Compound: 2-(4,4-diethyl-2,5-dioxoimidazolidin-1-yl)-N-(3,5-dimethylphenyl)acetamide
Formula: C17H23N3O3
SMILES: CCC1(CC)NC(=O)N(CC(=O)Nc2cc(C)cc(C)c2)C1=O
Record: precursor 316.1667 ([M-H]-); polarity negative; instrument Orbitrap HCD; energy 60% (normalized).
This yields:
41.998 100
125.035 67
272.103 63
120.081 50
177.103 50
155.082 29
203.082 12
151.014 10
